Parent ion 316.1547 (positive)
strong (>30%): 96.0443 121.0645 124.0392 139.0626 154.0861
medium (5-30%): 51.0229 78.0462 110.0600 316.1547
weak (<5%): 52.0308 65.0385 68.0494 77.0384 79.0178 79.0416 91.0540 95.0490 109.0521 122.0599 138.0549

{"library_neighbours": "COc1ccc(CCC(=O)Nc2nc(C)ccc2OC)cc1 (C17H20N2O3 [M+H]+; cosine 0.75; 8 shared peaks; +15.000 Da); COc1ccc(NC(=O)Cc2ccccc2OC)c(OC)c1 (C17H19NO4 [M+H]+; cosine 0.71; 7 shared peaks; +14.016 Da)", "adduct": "[M+H]+", "formula": "C18H21NO4", "precursor_ion": "C18H22NO4+", "fragments": "154.0861 C8H12NO2+, 139.0626 C7H9NO2+, 121.0645 C8H9O+", "smiles": "C(=O)(CCc1ccc(OC)cc1)Nc1cc(OC)ccc1OC", "instrument": "Orbitrap ID-X, MSn scans merged into one pseudo-MS2", "collision_energy": "merged NCE 15/20/40/60"}
